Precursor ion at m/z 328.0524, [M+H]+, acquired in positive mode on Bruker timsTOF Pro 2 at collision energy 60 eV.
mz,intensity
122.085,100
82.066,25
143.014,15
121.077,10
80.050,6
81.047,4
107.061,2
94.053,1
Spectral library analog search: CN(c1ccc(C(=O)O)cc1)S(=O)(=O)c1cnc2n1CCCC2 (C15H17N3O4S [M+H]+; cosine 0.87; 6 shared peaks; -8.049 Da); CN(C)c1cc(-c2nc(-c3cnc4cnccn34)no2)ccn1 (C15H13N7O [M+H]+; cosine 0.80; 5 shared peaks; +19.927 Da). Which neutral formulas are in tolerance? C10H17NO7S2 (+1.5 ppm), C13H14ClN3O3S (+2.1 ppm), C11H16ClFNO5P (+3.8 ppm), C16H10ClF4N (+4.1 ppm), C13H17Cl2F2NS (+7.5 ppm); 93 CHNOPSFCl formulas within 10 ppm. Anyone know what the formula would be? C13H14ClN3O3S. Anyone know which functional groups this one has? phenol, aniline nitrogen, sulfonamide, benzene ring, imidazole, aryl chloride. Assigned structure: O=S(=O)(Nc1cc(O)ccc1Cl)c1cnc2n1CCCC2. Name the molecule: N-(2-chloro-5-hydroxyphenyl)-5H,6H,7H,8H-imidazo[1,2-a]pyridine-3-sulfonamide.
